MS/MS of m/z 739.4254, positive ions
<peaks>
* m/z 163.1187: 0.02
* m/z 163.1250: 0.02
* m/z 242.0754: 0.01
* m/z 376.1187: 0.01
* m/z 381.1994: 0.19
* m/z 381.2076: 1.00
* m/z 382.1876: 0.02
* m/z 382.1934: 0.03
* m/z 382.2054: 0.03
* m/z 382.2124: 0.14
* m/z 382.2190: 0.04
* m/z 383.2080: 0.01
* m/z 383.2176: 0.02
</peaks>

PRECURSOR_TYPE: [2M+Na]+. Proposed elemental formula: C20H27FN4O. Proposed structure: Cn1cc(CCNC(=O)N2CCC(N3CCCC3)C2)c2ccc(F)cc21. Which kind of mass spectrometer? Bruker timsTOF Pro 2. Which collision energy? 40 eV. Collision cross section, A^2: 259.4.
